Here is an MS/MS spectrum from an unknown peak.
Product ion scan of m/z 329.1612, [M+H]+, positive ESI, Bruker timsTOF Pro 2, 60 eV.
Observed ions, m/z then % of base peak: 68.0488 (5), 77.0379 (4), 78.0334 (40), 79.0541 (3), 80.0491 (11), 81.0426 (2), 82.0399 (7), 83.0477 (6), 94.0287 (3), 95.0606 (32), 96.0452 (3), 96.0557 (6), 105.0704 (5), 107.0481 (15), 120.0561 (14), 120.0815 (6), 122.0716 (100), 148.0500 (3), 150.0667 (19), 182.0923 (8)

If [M+H]+ is correct, the neutral compound is 329.1612 - 1.0073 = 328.1539 Da.
Mass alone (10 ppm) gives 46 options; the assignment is C17H20N4O3, error +1.2 ppm, RDBE 10.
Main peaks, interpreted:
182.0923 C8H12N3O2+, loss of C9H9NO
150.0667 C7H8N3O+, loss of C10H13NO2
122.0716 C6H8N3+, loss of C11H13NO3
120.0815 C8H10N+, loss of C9H11N3O3
120.0561 C6H6N3+, loss of C11H15NO3
105.0704 C8H9+, loss of C9H12N4O3
96.0557 C4H6N3+, loss of C13H15NO3
83.0477 C5H7O+, loss of C12H14N4O2
82.0399 C3H4N3+, loss of C14H17NO3
Observed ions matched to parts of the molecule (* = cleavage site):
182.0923 *c1nnc2n1CC(C(=O)OC)CC2
122.0716 *c1nnc2n1CC(*)CC2
120.0815 *Nc1ccc(C)c(C)c1
120.0561 *c1nnc2n1CC(*)CC2
The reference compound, O(C)C(=O)C1CCc2nnc(C(=O)Nc3ccc(C)c(C)c3)n2C1, has the formula C17H20N4O3.
